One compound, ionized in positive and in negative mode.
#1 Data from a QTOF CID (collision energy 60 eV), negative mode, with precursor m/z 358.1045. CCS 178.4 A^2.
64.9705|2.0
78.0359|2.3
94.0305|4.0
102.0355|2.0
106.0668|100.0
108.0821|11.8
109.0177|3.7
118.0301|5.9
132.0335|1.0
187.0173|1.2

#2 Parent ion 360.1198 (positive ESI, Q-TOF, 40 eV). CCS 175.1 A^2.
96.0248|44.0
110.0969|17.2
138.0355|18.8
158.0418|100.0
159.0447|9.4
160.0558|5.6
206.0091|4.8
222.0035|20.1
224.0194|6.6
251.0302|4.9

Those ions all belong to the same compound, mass 359.1118 from 358.1045 as [M-H]-, 359.1125 from 360.1198 as [M+H]+.
formula: C15H19F2N3O3S
fragments: from the [M+H]+ precursor, 224.0194 C7H8F2NO3S+; 222.0035 C7H6F2NO3S+; 158.0418 C7H6F2NO+; 138.0355 C7H5FNO+; 110.0969 C7H12N+
smiles: N#CC1(CNS(=O)(=O)c2cccnc2OCC(F)F)CCCCC1
